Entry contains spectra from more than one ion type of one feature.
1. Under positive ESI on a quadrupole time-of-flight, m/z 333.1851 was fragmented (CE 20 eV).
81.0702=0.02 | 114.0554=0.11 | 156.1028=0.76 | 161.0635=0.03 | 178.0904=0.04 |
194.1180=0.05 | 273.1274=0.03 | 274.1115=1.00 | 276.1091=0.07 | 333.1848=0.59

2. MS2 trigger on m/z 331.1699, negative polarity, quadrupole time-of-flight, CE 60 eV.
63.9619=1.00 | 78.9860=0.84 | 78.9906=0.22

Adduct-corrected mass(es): 332.1778 from 333.1851 as [M+H]+, 332.1772 from 331.1699 as [M-H]-.
From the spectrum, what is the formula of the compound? C15H28N2O4S
Which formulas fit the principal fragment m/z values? from the [M-H]- precursor, 78.9860 CH3O2S-; 63.9619 O2S-
Identify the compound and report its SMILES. CC(C)NC(=O)CCCC(=O)NC1CCCC(S(C)(=O)=O)C1
So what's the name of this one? N'-(3-methanesulfonylcyclohexyl)-N-(propan-2-yl)pentanediamide
